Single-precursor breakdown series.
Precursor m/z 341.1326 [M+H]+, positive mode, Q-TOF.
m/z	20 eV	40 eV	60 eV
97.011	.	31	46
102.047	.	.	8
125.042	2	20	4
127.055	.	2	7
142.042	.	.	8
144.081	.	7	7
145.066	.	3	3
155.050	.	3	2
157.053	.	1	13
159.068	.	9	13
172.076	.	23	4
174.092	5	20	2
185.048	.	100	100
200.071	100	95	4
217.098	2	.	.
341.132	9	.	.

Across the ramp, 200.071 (C12H10NO2+) is the base peak at the low end and 185.048 (C11H7NO2+) at the high end.
What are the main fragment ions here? 200.071 C12H10NO2+, 185.048 C11H7NO2+, 174.092 C11H12NO+, 172.076 C11H10NO+, 159.068 C10H9NO+, 157.053 C10H7NO+, 125.042 C7H9S+, 97.011 C5H5S+. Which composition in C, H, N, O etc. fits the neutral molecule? C19H20N2O2S. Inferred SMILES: COc1ccccc1-c1c[nH]cc1C(=O)NC(C)Cc1ccsc1.
